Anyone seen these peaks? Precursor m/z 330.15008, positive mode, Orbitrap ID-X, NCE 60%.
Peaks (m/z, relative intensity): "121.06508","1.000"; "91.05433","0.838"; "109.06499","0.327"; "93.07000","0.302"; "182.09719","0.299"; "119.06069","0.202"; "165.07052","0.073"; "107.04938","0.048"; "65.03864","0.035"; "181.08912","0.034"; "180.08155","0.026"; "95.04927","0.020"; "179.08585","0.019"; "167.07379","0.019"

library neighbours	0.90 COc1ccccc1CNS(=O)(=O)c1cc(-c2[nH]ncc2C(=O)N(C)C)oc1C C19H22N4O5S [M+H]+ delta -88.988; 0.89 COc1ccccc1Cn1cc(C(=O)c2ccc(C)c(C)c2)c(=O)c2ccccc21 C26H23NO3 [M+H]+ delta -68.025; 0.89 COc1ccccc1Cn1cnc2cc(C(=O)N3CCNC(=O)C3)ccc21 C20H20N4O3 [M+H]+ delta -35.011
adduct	[M+H]+
candidate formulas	C11H22ClF2N5O2 (-0.6 ppm), C10H23N3O9 (-1.9 ppm), C22H19NO2 (+3.7 ppm), C14H29ClFNS2 (+4.3 ppm); 24 CHNOPSFCl formulas within 5 ppm
formula	C22H19NO2
diagnostic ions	91.05433 = benzyl/tropylium
smiles	COc1ccccc1CC(=O)Nc1ccc2c(c1)Cc1ccccc1-2
